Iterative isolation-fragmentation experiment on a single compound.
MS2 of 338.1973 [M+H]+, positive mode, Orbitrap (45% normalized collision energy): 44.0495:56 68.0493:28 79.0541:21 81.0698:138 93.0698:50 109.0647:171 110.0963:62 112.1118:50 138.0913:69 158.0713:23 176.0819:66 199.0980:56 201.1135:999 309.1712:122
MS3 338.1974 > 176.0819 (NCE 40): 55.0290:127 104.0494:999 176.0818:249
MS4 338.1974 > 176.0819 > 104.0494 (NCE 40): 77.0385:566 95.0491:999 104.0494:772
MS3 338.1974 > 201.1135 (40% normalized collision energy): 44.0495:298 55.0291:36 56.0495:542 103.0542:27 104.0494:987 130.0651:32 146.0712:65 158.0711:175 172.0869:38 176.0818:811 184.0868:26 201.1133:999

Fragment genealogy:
C19H24N5O+ -(C8H11NO)-> C11H13N4+
1. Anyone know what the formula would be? C19H23N5O
2. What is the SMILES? O=C(C1CC12CCNCC2)N1CCn2c(nnc2-c2ccccc2)C1
